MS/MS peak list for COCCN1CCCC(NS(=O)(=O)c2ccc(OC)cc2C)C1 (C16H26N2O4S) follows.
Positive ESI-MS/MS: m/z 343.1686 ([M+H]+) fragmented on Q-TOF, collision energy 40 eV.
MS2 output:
BEGIN PEAKS
<82.065, 9>,
<84.081, 23>,
<110.097, 30>,
<114.092, 10>,
<121.065, 29>,
<128.108, 10>,
<137.060, 8>,
<142.123, 100>
END PEAKS
Collision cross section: 183.3
